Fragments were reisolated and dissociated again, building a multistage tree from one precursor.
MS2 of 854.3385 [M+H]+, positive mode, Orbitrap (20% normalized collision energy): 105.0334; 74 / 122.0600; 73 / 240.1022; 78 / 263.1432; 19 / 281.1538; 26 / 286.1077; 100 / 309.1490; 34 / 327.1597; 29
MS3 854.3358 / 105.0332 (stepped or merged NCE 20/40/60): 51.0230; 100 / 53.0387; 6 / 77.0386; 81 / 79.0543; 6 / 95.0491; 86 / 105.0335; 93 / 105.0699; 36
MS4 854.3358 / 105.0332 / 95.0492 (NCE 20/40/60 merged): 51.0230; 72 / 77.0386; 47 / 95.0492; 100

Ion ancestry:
C47H52NO14+, minus C40H47NO13 gives C7H5O+
What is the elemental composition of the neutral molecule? C47H51NO14
Is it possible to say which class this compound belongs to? Lipids and lipid-like molecules > Prenol lipids > Diterpenoids
SMILES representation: CC(=O)OC1C(=O)C2(C)C(O)CC3OCC3(OC(C)=O)C2C(OC(=O)c2ccccc2)C2(O)CC(OC(=O)C(O)C(NC(=O)c3ccccc3)c3ccccc3)C(C)=C1C2(C)C
